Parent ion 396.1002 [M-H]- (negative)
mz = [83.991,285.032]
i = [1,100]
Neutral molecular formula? C18H18F3N3O2S. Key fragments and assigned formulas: 285.032 C12H8F3N2OS-. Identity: N2-CYCLOPENTYL-N4-{[3-(TRIFLUOROMETHYL)PHENYL]METHYL}-1,3-THIAZOLE-2,4-DICARBOXAMIDE. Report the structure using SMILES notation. O=C(NC1CCCC1)c1nc(C(=O)NCc2cccc(C(F)(F)F)c2)cs1. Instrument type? Orbitrap ID-X. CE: 20% (normalized).
